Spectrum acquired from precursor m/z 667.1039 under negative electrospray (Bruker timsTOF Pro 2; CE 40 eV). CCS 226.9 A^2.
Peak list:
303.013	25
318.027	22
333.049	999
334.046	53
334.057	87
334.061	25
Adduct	[2M-H]-
Formula	C14H14N4O2S2
